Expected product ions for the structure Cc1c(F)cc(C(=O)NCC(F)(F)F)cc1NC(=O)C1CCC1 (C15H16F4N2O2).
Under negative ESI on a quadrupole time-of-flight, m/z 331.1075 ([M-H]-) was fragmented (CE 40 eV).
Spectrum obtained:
103.9948:10 124.0564:70 133.0451:22 161.0519:11 176.0521:7 177.0470:48 178.0670:100 188.0467:13 189.0470:83 190.0672:17 204.0464:14 206.0987:42 209.0533:30 215.0623:22 229.0587:29 232.0778:15 243.0577:40 245.0532:36 249.0654:17 271.0885:9
Ion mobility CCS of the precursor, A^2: 171.8
